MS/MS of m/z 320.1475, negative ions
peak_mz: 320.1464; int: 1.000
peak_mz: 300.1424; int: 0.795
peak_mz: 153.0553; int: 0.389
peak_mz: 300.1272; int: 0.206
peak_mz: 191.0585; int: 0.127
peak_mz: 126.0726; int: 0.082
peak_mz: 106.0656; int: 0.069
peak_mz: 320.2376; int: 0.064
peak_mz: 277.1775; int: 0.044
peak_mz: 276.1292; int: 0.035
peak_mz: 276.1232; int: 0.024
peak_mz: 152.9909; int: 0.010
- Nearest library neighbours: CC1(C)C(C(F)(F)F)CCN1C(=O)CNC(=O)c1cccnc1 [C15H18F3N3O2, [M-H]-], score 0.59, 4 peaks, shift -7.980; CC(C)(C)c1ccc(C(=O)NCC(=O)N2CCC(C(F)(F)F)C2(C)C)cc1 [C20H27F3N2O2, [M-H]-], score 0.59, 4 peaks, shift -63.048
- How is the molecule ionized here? [M-H]-
- Neutral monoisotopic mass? 321.1552
- Candidate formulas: C15H22F3NO3 (-1.3 ppm), C10H23ClF3N5O (+1.4 ppm), C12H23F4NO4 (-4.8 ppm), C11H24N5O4P (-5.6 ppm); 30 CHNOPSFCl formulas within 10 ppm
- Molecular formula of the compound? C15H22F3NO3
- What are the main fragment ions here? 300.1424 C15H20F2NO3-, 153.0553 C8H9O3-, 126.0726 C7H9FN-, 106.0656 C7H8N-
- Structure, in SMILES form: O=C(O)C1CCC(C(=O)N(CC2CCC2)CC(F)(F)F)CC1
- What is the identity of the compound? (1r,4r)-4-[(cyclobutylmethyl)(2,2,2-trifluoroethyl)carbamoyl]cyclohexane-1-carboxylic acid
- Instrument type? Bruker timsTOF Pro 2
- Collision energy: 20/40/60 eV combined
- Collision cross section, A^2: 191.0
